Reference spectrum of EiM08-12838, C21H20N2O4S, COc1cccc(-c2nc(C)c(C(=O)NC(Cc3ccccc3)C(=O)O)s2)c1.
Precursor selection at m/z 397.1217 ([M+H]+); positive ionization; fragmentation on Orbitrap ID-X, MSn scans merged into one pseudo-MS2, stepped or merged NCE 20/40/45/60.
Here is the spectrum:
mz,intensity,formula
68.9792,15,
108.0028,66,
134.0600,42,C8H8NO+
135.9978,20,
151.0212,100,
163.0451,23,C9H9NS+
206.0634,43,C11H12NOS+
232.0426,12,C12H10NO2S+
